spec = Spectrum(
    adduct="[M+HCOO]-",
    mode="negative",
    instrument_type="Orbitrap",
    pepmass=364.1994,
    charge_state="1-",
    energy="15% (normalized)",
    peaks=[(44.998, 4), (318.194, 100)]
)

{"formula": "C16H25N5O2", "precursor_ion": "C17H26N5O4-", "name": "8-(cyclohexylamino)-7-isopropyl-1,3-dimethyl-3,7-dihydro-1H-purine-2,6-dione", "smiles": "c1(=O)n(C)c(=O)c2c(nc(NC3CCCCC3)n2C(C)C)n1C"}
